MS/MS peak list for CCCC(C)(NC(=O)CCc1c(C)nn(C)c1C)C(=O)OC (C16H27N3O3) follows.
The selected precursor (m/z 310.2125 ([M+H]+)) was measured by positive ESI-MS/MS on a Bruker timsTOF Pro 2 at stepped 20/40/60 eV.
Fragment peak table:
>30%:
123.093 [C7H11N2+]; 310.213 [C16H28N3O3+]
5-30%:
86.097 [C5H12N+]; 165.103 [C9H13N2O+]
<5%:
111.092 [C6H11N2+]; 137.108 [C8H13N2+]; 146.118 [C7H16NO2+]; 250.191 [C14H24N3O+]
